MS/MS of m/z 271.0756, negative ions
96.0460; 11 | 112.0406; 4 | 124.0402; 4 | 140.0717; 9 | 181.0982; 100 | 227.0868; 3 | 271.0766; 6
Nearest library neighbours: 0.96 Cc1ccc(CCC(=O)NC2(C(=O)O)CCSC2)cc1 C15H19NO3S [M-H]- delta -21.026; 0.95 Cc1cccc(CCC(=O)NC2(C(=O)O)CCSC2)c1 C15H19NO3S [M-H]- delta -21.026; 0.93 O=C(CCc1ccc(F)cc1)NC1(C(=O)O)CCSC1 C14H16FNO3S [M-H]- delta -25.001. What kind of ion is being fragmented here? [M-H]-. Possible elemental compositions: C11H16N2O4S (-0.7 ppm), C14H12F4O (+1.6 ppm), C12H9FN6O (+2.5 ppm), C12H17FN2S2 (+4.3 ppm); 39 CHNOPSFCl formulas within 10 ppm. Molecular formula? C11H16N2O4S. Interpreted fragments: 181.0982 C9H13N2O2-, 140.0717 C7H10NO2-, 124.0402 C6H6NO2-, 112.0406 C5H6NO2-, 96.0460 C5H6NO-. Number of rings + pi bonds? 5. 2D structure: C1(=O)CC(C(=O)NC2(C(=O)O)CCSC2)CN1C. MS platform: Bruker timsTOF Pro 2. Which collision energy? stepped 20/40/60 eV. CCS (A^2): 165.6.
